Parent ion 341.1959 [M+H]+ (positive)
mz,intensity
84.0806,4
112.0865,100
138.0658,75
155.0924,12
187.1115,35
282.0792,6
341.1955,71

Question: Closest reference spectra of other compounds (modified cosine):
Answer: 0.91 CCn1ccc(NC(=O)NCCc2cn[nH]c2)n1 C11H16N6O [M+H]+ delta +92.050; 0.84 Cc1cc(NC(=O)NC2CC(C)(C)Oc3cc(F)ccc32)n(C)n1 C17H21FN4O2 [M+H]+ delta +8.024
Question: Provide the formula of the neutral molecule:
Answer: C19H24N4O2
Question: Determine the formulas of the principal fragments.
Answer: 187.1115 C13H15O+, 155.0924 C6H11N4O+, 138.0658 C6H8N3O+, 112.0865 C5H10N3+
Question: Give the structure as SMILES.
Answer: C1CCC2(C1)CC(NC(=O)Nc1cc(C)nn1C)c1ccccc1O2
Question: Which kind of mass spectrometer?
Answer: Orbitrap ID-X
Question: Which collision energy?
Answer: NCE 20%
